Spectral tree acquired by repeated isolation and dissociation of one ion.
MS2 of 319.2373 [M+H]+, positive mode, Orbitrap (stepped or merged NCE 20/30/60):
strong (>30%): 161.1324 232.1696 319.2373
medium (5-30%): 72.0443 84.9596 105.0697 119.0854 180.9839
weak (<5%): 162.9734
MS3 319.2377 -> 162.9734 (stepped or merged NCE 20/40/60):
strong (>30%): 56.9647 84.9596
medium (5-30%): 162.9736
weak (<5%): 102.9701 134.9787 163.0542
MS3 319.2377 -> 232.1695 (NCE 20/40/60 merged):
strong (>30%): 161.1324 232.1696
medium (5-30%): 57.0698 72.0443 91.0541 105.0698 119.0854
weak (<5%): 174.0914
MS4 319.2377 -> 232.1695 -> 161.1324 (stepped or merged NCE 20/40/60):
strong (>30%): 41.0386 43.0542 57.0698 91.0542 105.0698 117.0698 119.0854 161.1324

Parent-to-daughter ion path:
C19H31N2O2+ -(C4H9NO)-> C15H22NO+ -(C3H5NO)-> C12H17+
Formula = C19H30N2O2
Smiles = N1(CCNC(=O)C(C)c2ccc(CC(C)C)cc2)CCOCC1
